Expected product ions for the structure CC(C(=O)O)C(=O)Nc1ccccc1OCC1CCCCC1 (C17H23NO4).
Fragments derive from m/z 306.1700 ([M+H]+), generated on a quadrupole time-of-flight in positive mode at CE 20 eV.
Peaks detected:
MZ         int (%)
192.0661   100
210.0765   76
110.0605   21
97.1015    20
136.0400   11
306.1702   5
174.0554   3
146.0607   2
